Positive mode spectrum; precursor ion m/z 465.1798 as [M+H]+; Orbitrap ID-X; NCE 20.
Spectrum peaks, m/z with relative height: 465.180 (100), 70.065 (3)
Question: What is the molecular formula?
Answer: C24H25ClN6O2
Question: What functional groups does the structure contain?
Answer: amide, tertiary amine, aniline nitrogen, benzene ring, piperazine, pyrimidine, aryl chloride
Question: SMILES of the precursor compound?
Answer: C=CC(=O)Nc1cccc(Oc2nc(Nc3ccc(N4CCN(C)CC4)cc3)ncc2Cl)c1
